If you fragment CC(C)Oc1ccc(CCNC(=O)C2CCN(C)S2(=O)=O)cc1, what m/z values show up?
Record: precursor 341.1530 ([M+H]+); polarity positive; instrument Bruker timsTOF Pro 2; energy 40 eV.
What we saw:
│ m/z │ intensidade │ atribuição │
│ 77.0394 │ 8 │ C6H5+ │
│ 91.0549 │ 7 │ C7H7+ │
│ 93.0703 │ 9 │ C7H9+ │
│ 103.0548 │ 11 │ C8H7+ │
│ 121.0651 │ 100 │ C8H9O+ │
│ 163.1123 │ 4 │ C11H15O+ │
CCS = 181.7
